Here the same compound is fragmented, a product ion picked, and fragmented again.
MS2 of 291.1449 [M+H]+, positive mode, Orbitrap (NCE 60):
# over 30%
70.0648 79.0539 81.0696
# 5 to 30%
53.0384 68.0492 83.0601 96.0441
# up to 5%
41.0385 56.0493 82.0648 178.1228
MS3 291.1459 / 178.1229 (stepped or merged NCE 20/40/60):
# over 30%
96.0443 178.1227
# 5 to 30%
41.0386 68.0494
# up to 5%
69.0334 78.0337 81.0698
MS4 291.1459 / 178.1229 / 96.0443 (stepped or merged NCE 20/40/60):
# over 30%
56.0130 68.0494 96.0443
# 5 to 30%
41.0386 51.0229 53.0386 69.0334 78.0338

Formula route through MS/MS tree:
C14H19N4O3+, minus C3H3N3O2 gives C11H16NO+, minus C6H10 gives C5H6NO+
{"formula": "C14H18N4O3", "smiles": "O=C(O)c1cn(C2CCN(C(=O)C3CC=CCC3)C2)nn1", "name": "1-[1-(cyclohex-3-ene-1-carbonyl)pyrrolidin-3-yl]-1H-1,2,3-triazole-4-carboxylic acid"}
